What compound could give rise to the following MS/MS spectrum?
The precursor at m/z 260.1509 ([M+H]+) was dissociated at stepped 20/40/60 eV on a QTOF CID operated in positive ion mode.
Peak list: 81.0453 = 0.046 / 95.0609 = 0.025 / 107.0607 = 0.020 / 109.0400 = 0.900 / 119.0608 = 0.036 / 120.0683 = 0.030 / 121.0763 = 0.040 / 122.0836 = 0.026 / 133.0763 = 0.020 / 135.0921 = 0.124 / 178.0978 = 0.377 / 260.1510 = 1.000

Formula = C13H17N5O
Rdbe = 8
Smiles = Cn1nccc1C(=O)N1CCCC(c2ncc[nH]2)C1
